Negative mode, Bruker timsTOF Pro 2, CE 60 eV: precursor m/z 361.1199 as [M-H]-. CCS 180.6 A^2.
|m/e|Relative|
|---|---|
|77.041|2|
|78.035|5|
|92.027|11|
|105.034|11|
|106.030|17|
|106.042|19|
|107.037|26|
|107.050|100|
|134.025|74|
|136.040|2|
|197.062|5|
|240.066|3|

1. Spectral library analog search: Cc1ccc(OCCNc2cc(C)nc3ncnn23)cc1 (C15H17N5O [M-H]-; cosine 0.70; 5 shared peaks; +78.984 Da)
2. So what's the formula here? C21H18N2O4
3. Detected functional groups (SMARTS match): amide; phenol; benzene ring
4. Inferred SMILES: Cc1ccc(O)cc1C(=O)Nc1ccc(Oc2cccc(C(N)=O)c2)cc1
